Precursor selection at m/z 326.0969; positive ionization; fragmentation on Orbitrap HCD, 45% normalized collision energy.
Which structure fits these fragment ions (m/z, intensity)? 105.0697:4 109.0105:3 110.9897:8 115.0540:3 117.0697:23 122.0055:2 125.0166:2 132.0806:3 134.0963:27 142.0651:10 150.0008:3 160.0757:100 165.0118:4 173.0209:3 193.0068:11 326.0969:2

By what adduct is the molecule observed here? [M+H]+. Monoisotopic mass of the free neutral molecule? 325.0885. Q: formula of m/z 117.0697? C9H9+. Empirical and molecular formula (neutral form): C17H15N3O2S. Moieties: amide, benzene ring, thiophene. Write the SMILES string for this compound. c1ccc2c(c1)CCN(C(=O)Cc1nnc(-c3ccsc3)o1)C2. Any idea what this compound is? 1-(1,2,3,4-TETRAHYDROISOQUINOLIN-2-YL)-2-[5-(THIOPHEN-3-YL)-1,3,4-OXADIAZOL-2-YL]ETHAN-1-ONE.
